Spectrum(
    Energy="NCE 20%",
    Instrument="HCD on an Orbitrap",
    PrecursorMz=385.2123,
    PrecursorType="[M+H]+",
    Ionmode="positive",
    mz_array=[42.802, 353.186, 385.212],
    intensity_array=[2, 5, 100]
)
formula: C22H28N2O4
fragments: 353.186 C21H25N2O3+
class: Indolizidines
smiles: CCC1CN2CCC3(C(=O)Nc4ccccc43)C2CC1C(=COC)C(=O)OC
